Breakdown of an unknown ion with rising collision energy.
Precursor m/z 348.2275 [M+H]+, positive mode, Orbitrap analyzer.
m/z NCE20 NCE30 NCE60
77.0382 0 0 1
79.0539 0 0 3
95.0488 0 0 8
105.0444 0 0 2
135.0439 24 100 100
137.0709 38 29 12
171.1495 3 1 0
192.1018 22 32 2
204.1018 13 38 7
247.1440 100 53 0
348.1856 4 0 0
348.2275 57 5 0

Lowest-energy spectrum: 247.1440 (C14H19N2O2+) on top. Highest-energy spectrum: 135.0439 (C8H7O2+) on top.
Question: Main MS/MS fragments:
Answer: 247.1440 C14H19N2O2+; 204.1018 C12H14NO2+; 192.1018 C11H14NO2+; 137.0709 C7H9N2O+; 135.0439 C8H7O2+
Question: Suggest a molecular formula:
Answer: C19H29N3O3
Question: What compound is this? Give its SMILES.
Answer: CCN(CC)C(=O)CN1CCCN(C(=O)c2ccccc2OC)CC1
